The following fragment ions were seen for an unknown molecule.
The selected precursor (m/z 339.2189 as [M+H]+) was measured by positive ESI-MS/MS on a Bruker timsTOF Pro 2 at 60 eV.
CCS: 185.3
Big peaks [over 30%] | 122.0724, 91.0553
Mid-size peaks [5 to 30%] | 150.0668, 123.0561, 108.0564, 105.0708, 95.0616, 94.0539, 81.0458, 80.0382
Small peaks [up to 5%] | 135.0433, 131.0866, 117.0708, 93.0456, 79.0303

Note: [M+H]+ assumed; M = 339.2189 - 1.0073 = 338.2116 Da.
Tolerance 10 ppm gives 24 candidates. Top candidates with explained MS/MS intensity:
C17H27FN4O2 -0.5 ppm, 100%
C20H26N4O +2.8 ppm, 100%
C17H30N4OS -7.1 ppm, 100%
C13H23FN10 +7.4 ppm, 97%
Fragment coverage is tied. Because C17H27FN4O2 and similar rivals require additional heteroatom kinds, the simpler C20H26N4O is chosen (+2.8 ppm; RDBE 10).
So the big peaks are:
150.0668 C7H8N3O+, loss of C13H19N
135.0433 C6H5N3O+, loss of C14H22N
122.0724 C6H8N3+, loss of C14H19NO
108.0564 C5H6N3+, loss of C15H21NO
105.0708 C8H9+, loss of C12H18N4O
93.0456 C5H5N2+, loss of C15H22N2O
91.0553 C7H7+, loss of C13H20N4O; benzyl/tropylium
81.0458 C4H5N2+, loss of C16H22N2O
80.0382 C4H4N2+, loss of C16H23N2O
Possible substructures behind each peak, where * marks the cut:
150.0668 *C(=O)CN(C)c1cnccn1
135.0433 *C(=O)CN(*)c1cnccn1
122.0724 *CN(C)c1cnccn1
108.0564 *N(C)c1cnccn1
We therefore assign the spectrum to c1(N(C)CC(=O)NC(c2ccccc2)C2CCCCC2)cnccn1, a compound of formula C20H26N4O.
Isomeric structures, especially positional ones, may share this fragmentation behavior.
